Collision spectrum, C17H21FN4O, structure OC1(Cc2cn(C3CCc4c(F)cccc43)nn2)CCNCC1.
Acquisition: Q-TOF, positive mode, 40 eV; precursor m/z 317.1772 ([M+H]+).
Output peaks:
79.055; 4
80.050; 6
81.070; 6
82.065; 4
91.054; 4
93.058; 7
108.082; 15
109.045; 3
115.054; 9
120.080; 3
133.046; 5
135.061; 100
136.087; 64
165.113; 6
CCS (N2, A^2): 183.8
